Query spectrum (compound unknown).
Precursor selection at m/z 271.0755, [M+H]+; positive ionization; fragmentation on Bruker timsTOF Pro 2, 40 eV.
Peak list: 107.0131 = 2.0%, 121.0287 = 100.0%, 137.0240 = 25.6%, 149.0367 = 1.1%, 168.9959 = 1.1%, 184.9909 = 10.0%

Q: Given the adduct [M+H]+, what is the neutral mass? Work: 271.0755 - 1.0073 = 270.0682 Da.
Exam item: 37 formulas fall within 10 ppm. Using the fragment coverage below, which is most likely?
C10H12FN4O2P +0.1 ppm, 100%
C11H12ClFN4O -0.5 ppm, 100%
C11H14N2O4S +2.9 ppm, 100%
C6H15ClN6O2S +6.1 ppm, 99%
Parsimony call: C11H14N2O4S (+2.9 ppm, RDBE 6) beats C10H12FN4O2P, which covers the fragments equally but needs more heteroatom kinds.
Product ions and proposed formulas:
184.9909 C7H5O4S+, loss of C4H10N2
121.0287 C7H5O2+, loss of C4H10N2O2S
So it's NC1CCN(S(=O)(=O)c2ccc3c(c2)OCO3)C1, which fits C11H14N2O4S.
